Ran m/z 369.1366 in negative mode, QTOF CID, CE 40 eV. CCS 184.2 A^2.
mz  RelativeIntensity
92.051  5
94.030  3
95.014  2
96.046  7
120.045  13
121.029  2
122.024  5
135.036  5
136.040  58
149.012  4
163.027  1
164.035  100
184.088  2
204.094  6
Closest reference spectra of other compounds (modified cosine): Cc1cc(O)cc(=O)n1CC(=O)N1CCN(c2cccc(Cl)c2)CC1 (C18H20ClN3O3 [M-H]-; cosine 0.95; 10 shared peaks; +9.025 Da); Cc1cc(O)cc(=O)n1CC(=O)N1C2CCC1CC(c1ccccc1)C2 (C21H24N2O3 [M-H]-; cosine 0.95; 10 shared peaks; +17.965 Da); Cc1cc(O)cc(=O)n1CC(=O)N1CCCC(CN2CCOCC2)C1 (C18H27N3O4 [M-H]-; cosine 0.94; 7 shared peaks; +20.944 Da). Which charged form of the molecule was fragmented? [M-H]-. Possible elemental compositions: C19H19FN4O3 (-0.7 ppm), C13H21F3N4O5 (-6.8 ppm), C11H24ClFN8OS (-7.5 ppm); 90 CHNOPSFCl formulas within 10 ppm. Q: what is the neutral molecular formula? C19H19FN4O3. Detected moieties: amide, aniline nitrogen, nitrile, benzene ring, pyridine, piperazine, aryl fluoride. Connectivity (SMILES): Oc1cc(C)n(CC(=O)N2CCN(c3ccc(C#N)cc3F)CC2)c(=O)c1.
